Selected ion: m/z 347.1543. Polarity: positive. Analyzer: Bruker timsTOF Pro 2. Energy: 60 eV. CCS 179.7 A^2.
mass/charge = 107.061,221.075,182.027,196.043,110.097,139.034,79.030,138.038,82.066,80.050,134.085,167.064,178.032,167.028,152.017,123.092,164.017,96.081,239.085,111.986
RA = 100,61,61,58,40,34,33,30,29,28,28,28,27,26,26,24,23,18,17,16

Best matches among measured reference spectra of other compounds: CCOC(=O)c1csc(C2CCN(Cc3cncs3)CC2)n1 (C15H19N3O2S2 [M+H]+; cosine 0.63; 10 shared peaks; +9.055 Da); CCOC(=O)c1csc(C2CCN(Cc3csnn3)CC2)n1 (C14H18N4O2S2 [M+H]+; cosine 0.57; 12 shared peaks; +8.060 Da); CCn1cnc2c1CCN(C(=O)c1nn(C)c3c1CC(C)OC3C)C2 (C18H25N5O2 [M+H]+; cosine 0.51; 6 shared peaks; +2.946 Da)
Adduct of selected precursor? [M+H]+
Monoisotopic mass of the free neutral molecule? 346.1463
Formula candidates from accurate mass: C12H26O11 (-1.4 ppm), C17H22N4O2S (+2.0 ppm), C13H22N4O7 (-5.3 ppm), C10H19FN10OS (+6.4 ppm), C19H20F2N2O2 (-6.5 ppm); 69 CHNOPSFCl formulas within 10 ppm
Top-ranked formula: C17H22N4O2S
Which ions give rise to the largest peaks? 221.075 C11H13N2OS+; 196.043 C9H10NO2S+; 182.027 C8H8NO2S+; 110.097 C7H12N+; 107.061 C6H7N2+
Structure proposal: CCOC(=O)c1csc(C2CCN(C(C)c3cnccn3)CC2)n1
